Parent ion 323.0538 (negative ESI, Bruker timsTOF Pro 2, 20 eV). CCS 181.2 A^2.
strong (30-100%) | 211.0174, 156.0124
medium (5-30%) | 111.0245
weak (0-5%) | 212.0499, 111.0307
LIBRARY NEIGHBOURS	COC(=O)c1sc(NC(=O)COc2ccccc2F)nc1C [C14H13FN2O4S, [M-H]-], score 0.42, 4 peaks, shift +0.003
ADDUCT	[M-H]-
NEUTRAL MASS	324.0602
CANDIDATE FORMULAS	C14H16N2O3S2 (+2.6 ppm), C8H12F4N2O7 (+9.3 ppm), C11H18Cl2N4OS (+10.0 ppm); 94 CHNOPSFCl formulas within 10 ppm
FORMULA	C14H16N2O3S2
FRAGMENTS	211.0174 C8H7N2O3S-, 156.0124 C6H6NO2S-
SMILES	CCOC(=O)c1csc(CNC(=O)c2sccc2CC)n1
NAME	ethyl 2-{[(3-ethylthiophen-2-yl)formamido]methyl}-1,3-thiazole-4-carboxylate
